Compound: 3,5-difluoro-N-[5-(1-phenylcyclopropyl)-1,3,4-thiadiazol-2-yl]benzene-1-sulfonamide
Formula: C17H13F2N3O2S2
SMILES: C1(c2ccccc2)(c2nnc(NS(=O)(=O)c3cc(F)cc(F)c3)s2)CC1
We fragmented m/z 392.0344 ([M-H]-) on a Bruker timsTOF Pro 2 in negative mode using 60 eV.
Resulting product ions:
- 216.9893/1000
- 153.0272/560
- 113.0185/438
- 129.0152/156
- 93.0139/104 (C6H2F-)
- 103.9679/87
- 176.9827/68 (C6H3F2O2S-)
- 133.0202/34
CCS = 187.3
